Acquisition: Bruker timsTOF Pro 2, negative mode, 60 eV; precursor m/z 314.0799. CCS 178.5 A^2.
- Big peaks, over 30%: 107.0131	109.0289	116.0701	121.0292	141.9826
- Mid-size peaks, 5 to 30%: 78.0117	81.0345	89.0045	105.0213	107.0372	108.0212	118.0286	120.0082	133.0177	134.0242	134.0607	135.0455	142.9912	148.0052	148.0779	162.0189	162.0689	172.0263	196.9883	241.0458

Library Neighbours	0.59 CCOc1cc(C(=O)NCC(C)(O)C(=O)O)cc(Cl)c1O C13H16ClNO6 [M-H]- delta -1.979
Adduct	[M-H]-
Neutral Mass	315.0874
Formula	C14H18ClNO5
Precursor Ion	C14H17ClNO5-
Groups	carboxylic acid, amide, phenol, benzene ring, aryl chloride
Name	(2R)-2-[(3-chloro-5-ethoxy-4-hydroxyphenyl)formamido]-3-methylbutanoic acid
Smiles	CCOc1cc(C(=O)NC(C(=O)O)C(C)C)cc(Cl)c1O
